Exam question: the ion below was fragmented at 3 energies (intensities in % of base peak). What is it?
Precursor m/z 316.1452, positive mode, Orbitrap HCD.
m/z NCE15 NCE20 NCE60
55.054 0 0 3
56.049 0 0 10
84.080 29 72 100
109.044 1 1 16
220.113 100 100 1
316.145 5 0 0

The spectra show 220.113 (C13H15FNO+) as the strongest signal at low energy, with 84.080 (C5H10N+) taking its place at high energy.
{"adduct": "[M+H]+", "fragments": "220.113 C13H15FNO+; 109.044 C7H6F+; 84.080 C5H10N+; 56.049 C3H6N+", "formula": "C17H18FN3O2", "smiles": "O=C(Cc1ccc(F)cc1)N1CCCC(Oc2cnccn2)C1"}
